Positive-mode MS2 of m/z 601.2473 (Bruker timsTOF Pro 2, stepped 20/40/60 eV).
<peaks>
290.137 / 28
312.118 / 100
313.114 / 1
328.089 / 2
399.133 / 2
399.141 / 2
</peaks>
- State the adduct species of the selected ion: [2M+Na]+
- Deduce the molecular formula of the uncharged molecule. C12H15N7O2
- What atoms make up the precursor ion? C24H30N14NaO4+
- Annotate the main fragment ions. 312.118 C12H15N7NaO2+
